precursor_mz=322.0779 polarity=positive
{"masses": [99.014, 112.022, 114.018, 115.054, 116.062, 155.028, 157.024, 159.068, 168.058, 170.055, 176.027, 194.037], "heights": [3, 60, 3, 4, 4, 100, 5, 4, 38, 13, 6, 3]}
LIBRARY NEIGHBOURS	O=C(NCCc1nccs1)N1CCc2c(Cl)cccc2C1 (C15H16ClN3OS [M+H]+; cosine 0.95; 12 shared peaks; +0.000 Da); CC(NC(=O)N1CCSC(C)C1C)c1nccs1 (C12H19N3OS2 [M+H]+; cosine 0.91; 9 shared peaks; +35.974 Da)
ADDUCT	[M+H]+
CANDIDATE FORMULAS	C15H16ClN3OS (+1.1 ppm), C12H14ClF6N (-4.0 ppm), C8H10F3N9S (-8.0 ppm), C12H20ClN3OS2 (-9.4 ppm); 71 CHNOPSFCl formulas within 10 ppm
FORMULA	C15H16ClN3OS
PRECURSOR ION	C15H17ClN3OS+
FRAGMENTS	168.058 C9H11ClN+; 155.028 C6H7N2OS+; 112.022 C5H6NS+
SMILES	O=C(NCCc1nccs1)N1CCc2cc(Cl)ccc2C1
INSTRUMENT	Bruker timsTOF Pro 2
COLLISION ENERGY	stepped 20/40/60 eV
CCS	176.7
